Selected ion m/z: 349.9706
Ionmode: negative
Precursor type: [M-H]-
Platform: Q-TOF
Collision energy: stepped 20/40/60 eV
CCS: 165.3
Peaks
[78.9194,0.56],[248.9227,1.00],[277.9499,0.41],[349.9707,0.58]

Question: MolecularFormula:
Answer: C11H14BrNO5S
Question: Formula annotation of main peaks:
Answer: 277.9499 C8H9BrNO3S-; 248.9227 C7H6BrO3S-; 78.9194 Br-
Question: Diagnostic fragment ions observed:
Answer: 78.9194 = bromide
Question: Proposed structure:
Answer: COc1cc(Br)cc(S(=O)(=O)N(C)C(C)C(=O)O)c1
